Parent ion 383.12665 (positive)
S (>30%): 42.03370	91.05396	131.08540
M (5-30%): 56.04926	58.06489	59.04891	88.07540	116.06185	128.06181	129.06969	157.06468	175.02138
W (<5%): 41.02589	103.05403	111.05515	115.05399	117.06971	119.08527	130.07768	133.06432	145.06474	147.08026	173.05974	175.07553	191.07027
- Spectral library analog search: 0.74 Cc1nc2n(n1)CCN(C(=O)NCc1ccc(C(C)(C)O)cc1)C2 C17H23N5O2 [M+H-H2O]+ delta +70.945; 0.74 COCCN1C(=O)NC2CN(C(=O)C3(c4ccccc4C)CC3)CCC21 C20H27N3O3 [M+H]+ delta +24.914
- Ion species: [M+H]+
- What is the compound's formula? C17H22N2O6S
- Formula, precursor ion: C17H23N2O6S+
- Exercise: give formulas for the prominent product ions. 131.08540 C10H11+, 129.06969 C10H9+, 91.05396 C7H7+, 88.07540 C4H10NO+, 42.03370 C2H4N+
- Key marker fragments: 91.05396 = benzyl/tropylium
- Predicted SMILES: COCCN1CN(S(=O)(=O)c2cc(C(=O)O)cc3c2CCCC3)CC1=O
- Instrument: Orbitrap ID-X
- Collision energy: NCE 60
